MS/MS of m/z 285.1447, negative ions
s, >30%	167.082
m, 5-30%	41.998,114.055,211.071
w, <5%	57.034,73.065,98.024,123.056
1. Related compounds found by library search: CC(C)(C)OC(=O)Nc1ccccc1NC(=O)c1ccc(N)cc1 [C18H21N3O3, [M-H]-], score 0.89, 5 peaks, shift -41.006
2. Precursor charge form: [M-H]-
3. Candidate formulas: C14H23FN2OS (+1.6 ppm), C13H22N2O5 (-3.1 ppm), C12H25F2O3P (+3.6 ppm); 9 CHNOPSFCl formulas within 5 ppm
4. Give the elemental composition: C13H22N2O5
5. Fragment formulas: 211.071 C9H11N2O4-, 167.082 C8H11N2O2-, 41.998 CNO-
6. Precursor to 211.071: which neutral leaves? C4H10O
7. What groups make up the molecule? carboxylic acid, amide, carbamate, pyrrolidine
8. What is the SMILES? OC(=O)C1CCCN1C(=O)C(C)NC(=O)OC(C)(C)C
9. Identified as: Boc-ala-pro-oh
10. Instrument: Orbitrap ID-X
11. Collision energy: NCE 30%
